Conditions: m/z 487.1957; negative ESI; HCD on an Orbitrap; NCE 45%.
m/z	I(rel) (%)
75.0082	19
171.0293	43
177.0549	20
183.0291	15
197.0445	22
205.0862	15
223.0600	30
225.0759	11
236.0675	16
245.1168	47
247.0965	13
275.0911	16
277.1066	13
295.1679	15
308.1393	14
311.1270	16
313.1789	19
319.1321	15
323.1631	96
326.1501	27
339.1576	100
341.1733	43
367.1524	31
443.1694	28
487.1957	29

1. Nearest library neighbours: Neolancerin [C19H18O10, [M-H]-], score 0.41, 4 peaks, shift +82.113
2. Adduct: [M-H]-
3. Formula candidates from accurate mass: C21H36Cl2F2N2O4 (+2.0 ppm), C26H32O9 (-3.4 ppm), C17H34FN4O9P (-3.6 ppm); 140 CHNOPSFCl formulas within 5 ppm
4. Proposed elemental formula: C26H32O9
5. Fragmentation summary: 339.1576 C21H23O4-, 323.1631 C21H23O3-, 245.1168 C15H17O3-
6. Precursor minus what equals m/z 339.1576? C5H8O5
7. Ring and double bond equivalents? 11
8. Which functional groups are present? ester, lactone, ketone, alcohol, methoxy
9. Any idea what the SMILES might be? C=C1CC2C3(C)C(=C(O)C(=O)C2(C)C2(C(=O)OC)C(=O)C(C)OC(=O)C12C)C(C)(C)C(=O)CC3O
